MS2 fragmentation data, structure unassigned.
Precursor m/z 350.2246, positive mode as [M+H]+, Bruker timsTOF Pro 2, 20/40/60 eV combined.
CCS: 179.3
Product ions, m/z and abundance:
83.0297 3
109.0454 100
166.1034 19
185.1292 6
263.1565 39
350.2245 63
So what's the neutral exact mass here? 349.2166
Fragmentation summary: 263.1565 C15H20FN2O+, 185.1292 C9H17N2O2+, 166.1034 C10H13FN+, 109.0454 C7H6F+
Fingerprint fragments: 109.0454 = fluorobenzyl
Deduce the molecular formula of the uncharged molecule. C19H28FN3O2
Deduced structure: CC(C)(CNC(=O)N(Cc1ccccc1F)C1CC1)N1CCOCC1
Title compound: 3-cyclopropyl-3-[(2-fluorophenyl)methyl]-1-[2-methyl-2-(morpholin-4-yl)propyl]urea
